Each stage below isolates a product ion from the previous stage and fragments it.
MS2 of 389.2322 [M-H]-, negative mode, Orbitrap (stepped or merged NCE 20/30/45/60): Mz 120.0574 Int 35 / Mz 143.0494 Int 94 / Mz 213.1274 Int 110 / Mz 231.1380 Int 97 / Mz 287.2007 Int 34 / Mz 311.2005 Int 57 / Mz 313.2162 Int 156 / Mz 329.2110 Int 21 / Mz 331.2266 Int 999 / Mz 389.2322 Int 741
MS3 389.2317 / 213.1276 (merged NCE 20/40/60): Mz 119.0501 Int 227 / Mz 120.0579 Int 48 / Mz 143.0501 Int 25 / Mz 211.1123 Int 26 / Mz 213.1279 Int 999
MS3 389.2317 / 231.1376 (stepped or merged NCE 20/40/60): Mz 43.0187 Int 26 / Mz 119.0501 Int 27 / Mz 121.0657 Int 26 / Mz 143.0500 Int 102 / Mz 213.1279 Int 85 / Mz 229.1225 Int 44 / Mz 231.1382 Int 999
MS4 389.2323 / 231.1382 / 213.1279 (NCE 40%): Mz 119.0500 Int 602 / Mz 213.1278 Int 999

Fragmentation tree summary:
C23H33O5-, minus C8H16O4 gives C15H17O-
C23H33O5-, minus C8H14O3 gives C15H19O2-, minus H2O gives C15H17O-
{"formula": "C23H34O5", "smiles": "CCCCCC(O)CCC1C(O)CC2Cc3c(cccc3OCC(=O)O)CC21", "name": "Treprostinil"}
